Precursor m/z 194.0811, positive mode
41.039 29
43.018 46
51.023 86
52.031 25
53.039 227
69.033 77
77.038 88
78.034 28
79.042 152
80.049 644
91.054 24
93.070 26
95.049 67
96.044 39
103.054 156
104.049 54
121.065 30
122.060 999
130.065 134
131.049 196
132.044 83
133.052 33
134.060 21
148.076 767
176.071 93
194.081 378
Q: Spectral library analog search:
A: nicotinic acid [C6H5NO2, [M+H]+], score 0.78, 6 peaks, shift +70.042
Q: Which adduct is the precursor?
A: [M+H]+
Q: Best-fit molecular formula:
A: C10H11NO3
Q: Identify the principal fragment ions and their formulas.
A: 148.076 C9H10NO+; 131.049 C9H7O+; 122.060 C7H8NO+; 80.049 C5H6N+; 53.039 C4H5+
Q: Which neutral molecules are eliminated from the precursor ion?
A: CH2O2 (formic acid (or H2O + CO)) to 148.076
Q: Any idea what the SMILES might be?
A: O=C(O)C1CC(O)(c2cccnc2)C1
Q: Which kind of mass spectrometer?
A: Orbitrap ID-X, MSn scans merged into one pseudo-MS2
Q: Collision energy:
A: merged NCE 20/30/40/60
